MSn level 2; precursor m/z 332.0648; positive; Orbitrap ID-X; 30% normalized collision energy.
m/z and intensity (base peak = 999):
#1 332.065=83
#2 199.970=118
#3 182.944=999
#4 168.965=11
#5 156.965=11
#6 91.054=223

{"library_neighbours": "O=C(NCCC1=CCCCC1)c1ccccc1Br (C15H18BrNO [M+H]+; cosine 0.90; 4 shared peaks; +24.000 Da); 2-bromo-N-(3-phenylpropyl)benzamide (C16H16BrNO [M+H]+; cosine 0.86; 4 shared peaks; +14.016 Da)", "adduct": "[M+H]+", "formula": "C17H18BrNO", "fragments": "199.970 C7H7BrNO+, 182.944 C7H4BrO+, 91.054 C7H7+", "diagnostic_ions": "91.054 = benzyl/tropylium", "groups": "amide; benzene ring; aryl bromide", "smiles": "O=C(NCCCCc1ccccc1)c1cccc(Br)c1"}
